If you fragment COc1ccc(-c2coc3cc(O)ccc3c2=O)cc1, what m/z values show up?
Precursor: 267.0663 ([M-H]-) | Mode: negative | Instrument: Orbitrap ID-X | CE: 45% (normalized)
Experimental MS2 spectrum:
strong (>30%): 223.039 252.042
medium (5-30%): 132.021 195.044 208.052 224.047 251.034
weak (<5%): 135.008
